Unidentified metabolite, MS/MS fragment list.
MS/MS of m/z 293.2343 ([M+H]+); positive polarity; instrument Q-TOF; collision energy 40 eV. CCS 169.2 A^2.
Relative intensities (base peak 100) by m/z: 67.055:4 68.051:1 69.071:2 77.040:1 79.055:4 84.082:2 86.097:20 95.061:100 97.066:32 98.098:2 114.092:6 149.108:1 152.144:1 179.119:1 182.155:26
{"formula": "C16H28N4O", "groups": "secondary amine, tertiary amine, piperidine, pyrazole", "smiles": "Cc1n[nH]cc1CNCC1(N2CCCCC2)CCOCC1", "name": "[(3-methyl-1H-pyrazol-4-yl)methyl]({[4-(piperidin-1-yl)oxan-4-yl]methyl})amine"}
